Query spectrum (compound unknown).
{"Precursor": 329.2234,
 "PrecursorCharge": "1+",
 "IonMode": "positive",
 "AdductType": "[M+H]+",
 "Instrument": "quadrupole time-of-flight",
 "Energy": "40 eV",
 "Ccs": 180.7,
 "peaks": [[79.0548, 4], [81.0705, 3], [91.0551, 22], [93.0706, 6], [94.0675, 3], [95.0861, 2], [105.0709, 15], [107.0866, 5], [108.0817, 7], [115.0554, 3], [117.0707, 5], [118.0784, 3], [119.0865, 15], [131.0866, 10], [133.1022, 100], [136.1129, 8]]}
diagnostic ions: 91.0551 = benzyl/tropylium
formula: C20H28N2O2
rdbe: 8
groups: urea; benzene ring
smiles: Cc1cccc(C(C)NC(=O)NCC23CC2COC32CCC2)c1C
